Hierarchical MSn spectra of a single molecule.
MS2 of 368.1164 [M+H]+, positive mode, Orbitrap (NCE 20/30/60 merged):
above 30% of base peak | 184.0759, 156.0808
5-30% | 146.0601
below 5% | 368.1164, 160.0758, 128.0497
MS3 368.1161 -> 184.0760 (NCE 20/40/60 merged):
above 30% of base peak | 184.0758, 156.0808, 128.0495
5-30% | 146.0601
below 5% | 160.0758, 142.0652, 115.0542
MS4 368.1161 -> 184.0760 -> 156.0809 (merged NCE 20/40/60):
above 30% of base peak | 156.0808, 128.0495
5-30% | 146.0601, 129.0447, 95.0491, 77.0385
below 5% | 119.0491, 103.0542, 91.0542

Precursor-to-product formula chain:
C20H19ClN3O2+ -(C8H9ClN2O)-> C12H10NO+ -(CO)-> C11H10N+
Q: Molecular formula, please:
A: C20H18ClN3O2
Q: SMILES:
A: c12ccccc1nc(CCC(=O)NCC(=O)Nc1ccc(Cl)cc1)cc2
